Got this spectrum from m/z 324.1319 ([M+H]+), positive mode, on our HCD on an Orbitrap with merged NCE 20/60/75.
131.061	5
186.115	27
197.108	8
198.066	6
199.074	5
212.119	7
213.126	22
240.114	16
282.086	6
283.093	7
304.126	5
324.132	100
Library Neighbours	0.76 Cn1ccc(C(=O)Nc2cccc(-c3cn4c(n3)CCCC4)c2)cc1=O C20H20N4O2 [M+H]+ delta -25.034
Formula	C16H16F3N3O
Fragments	283.093 C13H12F3N3O+, 240.114 C14H14N3O+, 212.119 C13H14N3+, 197.108 C13H13N2+, 186.115 C12H14N2+
Smiles	O=C(CC(F)(F)F)Nc1cccc(-c2cn3c(n2)CCCC3)c1
